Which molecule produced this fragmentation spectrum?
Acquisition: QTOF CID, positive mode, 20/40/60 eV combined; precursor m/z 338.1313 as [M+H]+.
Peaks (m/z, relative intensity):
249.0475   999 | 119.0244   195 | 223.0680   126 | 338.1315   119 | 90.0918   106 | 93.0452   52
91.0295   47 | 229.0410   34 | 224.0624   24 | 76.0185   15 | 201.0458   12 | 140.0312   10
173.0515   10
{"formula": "C16H17F2N3O3", "smiles": "CC(CO)N(C)C(=O)Nc1ccnc(Oc2ccc(F)cc2F)c1"}
